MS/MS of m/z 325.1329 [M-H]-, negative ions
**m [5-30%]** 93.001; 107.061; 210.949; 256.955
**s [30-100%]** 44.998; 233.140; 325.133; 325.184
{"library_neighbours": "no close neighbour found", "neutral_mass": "326.1413", "candidate_formulas": "C14H25ClF2N2S (+2.1 ppm), C14H22N4O3S (-3.3 ppm), C14H28ClO4P (-3.7 ppm), C14H27FO3S2 (+4.9 ppm); 22 CHNOPSFCl formulas within 5 ppm", "formula": "C14H22N4O3S", "fragments": "233.140 C12H17N4O-, 107.061 C6H7N2-", "instrument": "Orbitrap ID-X", "collision_energy": "20% (normalized)"}
